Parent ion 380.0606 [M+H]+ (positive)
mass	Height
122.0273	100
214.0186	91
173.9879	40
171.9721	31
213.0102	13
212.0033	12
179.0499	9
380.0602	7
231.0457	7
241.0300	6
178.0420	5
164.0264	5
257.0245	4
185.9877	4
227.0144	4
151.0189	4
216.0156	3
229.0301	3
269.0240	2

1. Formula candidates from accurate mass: C14H19Cl2N3O3S (+2.4 ppm), C9H17F3N5O2PS2 (+5.2 ppm), C14H18FNO6S2 (-6.9 ppm), C10H19FNO9PS (+8.2 ppm); 158 CHNOPSFCl formulas within 10 ppm
2. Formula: C14H19Cl2N3O3S
3. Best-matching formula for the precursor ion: C14H20Cl2N3O3S+
4. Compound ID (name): N-[1-(2,4-dichlorophenyl)pyrrolidin-3-yl]-2-(N-methylmethanesulfonamido)acetamide
5. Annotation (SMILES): CN(CC(=O)NC1CCN(c2ccc(Cl)cc2Cl)C1)S(C)(=O)=O
6. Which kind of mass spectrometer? Bruker timsTOF Pro 2
7. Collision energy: 40 eV
8. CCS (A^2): 183.4
